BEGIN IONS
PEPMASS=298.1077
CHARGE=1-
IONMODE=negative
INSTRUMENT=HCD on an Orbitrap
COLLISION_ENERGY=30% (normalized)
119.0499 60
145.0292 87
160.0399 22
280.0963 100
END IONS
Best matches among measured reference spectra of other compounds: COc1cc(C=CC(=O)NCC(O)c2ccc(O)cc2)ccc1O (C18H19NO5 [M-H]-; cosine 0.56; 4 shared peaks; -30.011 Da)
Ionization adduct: [M-H]-
Exact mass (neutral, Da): 299.1158
Provide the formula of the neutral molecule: C17H17NO4
What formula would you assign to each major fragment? 280.0963 C17H14NO3-, 145.0292 C9H5O2-, 119.0499 C8H7O-
SMILES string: O=C(C=Cc1ccc(O)cc1)NCC(O)c1ccc(O)cc1
Compound: N-trans-p-Coumaroyloctopamine
Taxonomic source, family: Solanaceae
